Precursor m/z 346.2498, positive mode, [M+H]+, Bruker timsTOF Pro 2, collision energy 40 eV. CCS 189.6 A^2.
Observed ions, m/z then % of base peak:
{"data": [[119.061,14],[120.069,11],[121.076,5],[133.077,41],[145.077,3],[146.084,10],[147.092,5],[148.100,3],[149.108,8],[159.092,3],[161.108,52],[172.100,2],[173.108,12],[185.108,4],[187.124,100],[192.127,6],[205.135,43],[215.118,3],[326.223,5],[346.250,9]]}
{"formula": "C20H31N3O2", "smiles": "O=C(CNc1ccccc1N1CCC(O)CC1)NCC1CCCCC1", "name": "N-(cyclohexylmethyl)-2-{[2-(4-hydroxypiperidin-1-yl)phenyl]amino}acetamide"}
